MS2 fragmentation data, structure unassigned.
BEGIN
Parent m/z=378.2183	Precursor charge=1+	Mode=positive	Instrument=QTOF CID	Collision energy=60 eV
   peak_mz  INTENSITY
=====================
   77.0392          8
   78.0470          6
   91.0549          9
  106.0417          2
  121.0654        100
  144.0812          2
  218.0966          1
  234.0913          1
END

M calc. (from [M+H]+): 378.2183 - 1.0073 = 377.2110 Da
Taking C23H27N3O2 from the 43 candidates at 10 ppm (+1.8 ppm error, RDBE 12).
Going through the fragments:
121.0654 C8H9O+, loss of C15H19N3O; methoxybenzyl
91.0549 C7H7+, loss of C16H21N3O2; benzyl/tropylium
78.0470 C6H6+, loss of C17H22N3O2
77.0392 C6H5+, loss of C17H23N3O2; phenyl
Pieces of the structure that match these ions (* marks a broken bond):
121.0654 *Cc1ccc(OC)cc1
91.0549 *Cc1ccc(*)cc1
78.0470 *c1ccc(*)cc1
77.0392 *c1ccc(*)cc1
On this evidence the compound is 2-(1H-indol-3-yl)-1-{4-[(4-methoxyphenyl)methyl]-1,4-diazepan-1-yl}ethan-1-one (C23H27N3O2), SMILES c1ccc2c(CC(=O)N3CCCN(Cc4ccc(OC)cc4)CC3)c[nH]c2c1.
